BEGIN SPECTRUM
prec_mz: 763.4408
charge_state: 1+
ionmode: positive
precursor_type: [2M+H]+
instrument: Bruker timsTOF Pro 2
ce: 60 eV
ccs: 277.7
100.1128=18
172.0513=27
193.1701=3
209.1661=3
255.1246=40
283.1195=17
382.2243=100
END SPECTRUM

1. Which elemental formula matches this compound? C21H27N5O2
2. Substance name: 1-{1-[3-(1H-1,2,4-triazol-1-yl)benzoyl]piperidine-4-carbonyl}azepane
3. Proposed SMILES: O=C(c1cccc(-n2cncn2)c1)N1CCC(C(=O)N2CCCCCC2)CC1
